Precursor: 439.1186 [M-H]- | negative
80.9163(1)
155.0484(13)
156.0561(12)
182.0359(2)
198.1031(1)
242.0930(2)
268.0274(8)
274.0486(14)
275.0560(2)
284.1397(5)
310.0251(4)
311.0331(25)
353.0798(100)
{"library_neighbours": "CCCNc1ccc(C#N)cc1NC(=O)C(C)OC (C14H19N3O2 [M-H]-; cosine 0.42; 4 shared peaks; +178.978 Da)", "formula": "C22H21ClN4O4", "fragments": "353.0798 C18H14ClN4O2-; 311.0331 C15H8ClN4O2-; 156.0561 C9H6N3-", "rdbe": "14", "class": "Organoheterocyclic compounds > Indoles and derivatives > N-alkylindoles", "smiles": "CC(C)Oc1ncc(-c2nc(-c3cccc4c3ccn4CCCC(=O)O)no2)cc1Cl", "instrument": "Orbitrap ID-X", "collision_energy": "30% (normalized)"}
